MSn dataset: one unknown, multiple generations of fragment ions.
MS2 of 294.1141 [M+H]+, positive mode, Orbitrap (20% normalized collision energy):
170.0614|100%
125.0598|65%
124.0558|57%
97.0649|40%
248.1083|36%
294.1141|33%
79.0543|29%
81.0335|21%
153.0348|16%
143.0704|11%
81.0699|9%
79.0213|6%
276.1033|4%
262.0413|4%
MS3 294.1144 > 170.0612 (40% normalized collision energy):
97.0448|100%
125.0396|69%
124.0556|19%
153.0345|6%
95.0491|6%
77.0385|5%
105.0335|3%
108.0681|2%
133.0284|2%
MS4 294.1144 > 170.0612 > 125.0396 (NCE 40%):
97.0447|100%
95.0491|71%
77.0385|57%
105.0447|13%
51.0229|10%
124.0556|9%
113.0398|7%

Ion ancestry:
C15H17FNO4+ -(C7H8O2)-> C8H9FNO2+ -(CH3NO)-> C7H6FO+
Q: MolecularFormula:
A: C15H16FNO4
Q: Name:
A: 2-(2-fluorophenyl)-2-({7-oxabicyclo[2.2.1]heptan-2-yl}formamido)acetic acid
Q: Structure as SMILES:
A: O=C(O)C(NC(=O)C1CC2CCC1O2)c1ccccc1F
